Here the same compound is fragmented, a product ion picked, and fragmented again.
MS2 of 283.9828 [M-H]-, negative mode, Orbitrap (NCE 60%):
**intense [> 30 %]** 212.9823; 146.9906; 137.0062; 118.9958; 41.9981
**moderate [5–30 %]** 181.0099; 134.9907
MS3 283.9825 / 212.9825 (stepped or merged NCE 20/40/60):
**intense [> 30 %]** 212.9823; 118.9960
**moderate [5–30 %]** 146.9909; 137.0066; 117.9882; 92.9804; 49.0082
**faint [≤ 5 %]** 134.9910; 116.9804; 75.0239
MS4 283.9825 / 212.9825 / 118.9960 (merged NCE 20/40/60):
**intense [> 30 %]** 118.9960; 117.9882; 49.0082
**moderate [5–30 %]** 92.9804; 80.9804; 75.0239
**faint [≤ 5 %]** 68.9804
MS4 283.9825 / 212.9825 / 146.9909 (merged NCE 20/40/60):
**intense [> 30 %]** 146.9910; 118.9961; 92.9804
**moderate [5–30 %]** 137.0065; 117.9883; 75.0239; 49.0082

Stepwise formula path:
C11H4F2NO4S-, minus C2HNO2 gives C9H3F2O2S-, minus C2F2O2 gives C7H3S-
C11H4F2NO4S-, minus C2HNO2 gives C9H3F2O2S-, minus CF2O gives C8H3OS-
formula	C11H5F2NO4S
smiles	O=C1NC(=O)C(=Cc2ccc3c(c2)OC(F)(F)O3)S1
